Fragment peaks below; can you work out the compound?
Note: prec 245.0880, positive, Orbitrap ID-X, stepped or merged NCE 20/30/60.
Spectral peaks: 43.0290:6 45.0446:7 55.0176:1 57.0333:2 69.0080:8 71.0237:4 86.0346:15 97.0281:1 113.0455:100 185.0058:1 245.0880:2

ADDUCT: [M+H]+
FRAGMENTS: 113.0455 C3H5N4O+
FORMULA: C8H12N4O5
GROUPS: alcohol, aniline nitrogen
NAME: 5-azacytidine
SMILES: Nc1ncn(C2OC(CO)C(O)C2O)c(=O)n1
REPORTED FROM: Streptomyces sparsogenes
